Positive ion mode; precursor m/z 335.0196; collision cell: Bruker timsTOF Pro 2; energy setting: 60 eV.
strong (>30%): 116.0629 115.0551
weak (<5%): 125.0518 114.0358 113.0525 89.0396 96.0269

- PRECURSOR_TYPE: [M+H]+
- Formula: C15H12BrFN2O
- Name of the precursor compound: 1-(2-bromophenyl)-N-(3-fluoropyridin-4-yl)cyclopropane-1-carboxamide
- Please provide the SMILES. O=C(Nc1ccncc1F)C1(c2ccccc2Br)CC1
